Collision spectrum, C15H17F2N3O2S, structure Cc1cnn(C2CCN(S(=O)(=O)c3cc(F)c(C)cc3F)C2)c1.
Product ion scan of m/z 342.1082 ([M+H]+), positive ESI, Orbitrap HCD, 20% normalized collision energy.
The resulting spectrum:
#, peak_mz, abundance, ion
1, 44.0493, 0.02, C2H6N+
2, 83.0599, 0.03, C4H7N2+
3, 144.1380, 0.02, 
4, 190.9969, 0.06, C7H5F2O2S+
5, 214.0643, 0.05, C8H12N3O2S+
6, 260.0547, 0.11, C11H12F2NO2S+
7, 342.1079, 1.00, C15H18F2N3O2S+
